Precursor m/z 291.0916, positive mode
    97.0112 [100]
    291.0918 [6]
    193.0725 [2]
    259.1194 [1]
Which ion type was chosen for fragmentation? [M+H]+
Which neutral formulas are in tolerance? C8H17F3N4S2 (-1.2 ppm), C13H14N4O2S (+2.0 ppm), C18H11FN2O (-4.2 ppm), C7H14ClF3N6O (-9.1 ppm); 48 CHNOPSFCl formulas within 10 ppm
Deduce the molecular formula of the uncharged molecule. C13H14N4O2S
Calculated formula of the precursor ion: C13H15N4O2S+
Assign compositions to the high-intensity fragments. 97.0112 C5H5S+
m/z 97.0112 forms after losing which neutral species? C8H10N4O2
Calc. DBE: 9
Structure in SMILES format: CN(Cc1ccsc1)c1c(C#N)c(=O)n(C)c(=O)n1C
MS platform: Bruker timsTOF Pro 2
CE: 20/40/60 eV combined
Collision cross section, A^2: 161.6
